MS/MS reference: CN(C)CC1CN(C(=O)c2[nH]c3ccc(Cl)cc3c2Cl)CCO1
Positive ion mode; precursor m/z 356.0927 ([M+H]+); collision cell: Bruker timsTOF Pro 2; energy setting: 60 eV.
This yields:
183.972 100
156.962 75
211.967 62
84.081 5
100.077 5
145.135 2
197.989 2
